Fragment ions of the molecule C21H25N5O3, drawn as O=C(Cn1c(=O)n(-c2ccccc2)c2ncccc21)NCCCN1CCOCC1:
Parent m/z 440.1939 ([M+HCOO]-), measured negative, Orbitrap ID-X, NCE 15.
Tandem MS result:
44.9976 100
224.0822 13 C13H10N3O-
394.1886 58 C21H24N5O3-
